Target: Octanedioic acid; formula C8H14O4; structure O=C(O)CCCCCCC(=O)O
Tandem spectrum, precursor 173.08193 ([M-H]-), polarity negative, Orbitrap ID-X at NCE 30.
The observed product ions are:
[{57.03411, 0.09},{83.04978, 0.21},{109.06544, 0.06},{111.08109, 1.00},{129.09170, 0.06},{173.08141, 0.08}]
